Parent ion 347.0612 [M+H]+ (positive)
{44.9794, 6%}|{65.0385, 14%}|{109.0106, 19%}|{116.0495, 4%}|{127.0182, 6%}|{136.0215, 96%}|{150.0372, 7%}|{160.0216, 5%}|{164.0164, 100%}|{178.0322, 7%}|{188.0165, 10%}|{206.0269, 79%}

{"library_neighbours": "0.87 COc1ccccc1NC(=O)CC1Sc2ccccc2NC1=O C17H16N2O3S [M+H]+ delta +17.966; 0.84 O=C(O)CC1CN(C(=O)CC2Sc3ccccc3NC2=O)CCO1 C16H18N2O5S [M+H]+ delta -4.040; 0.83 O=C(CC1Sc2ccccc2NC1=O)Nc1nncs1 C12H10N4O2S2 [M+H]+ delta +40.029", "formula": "C17H15ClN2O2S", "rdbe": "11", "groups": "amide, lactam, thioether, benzene ring, aryl chloride", "smiles": "CN(C(=O)CC1Sc2ccccc2NC1=O)c1ccc(Cl)cc1", "instrument": "Orbitrap ID-X, MSn scans merged into one pseudo-MS2", "collision_energy": "merged NCE 15/20/40/60"}
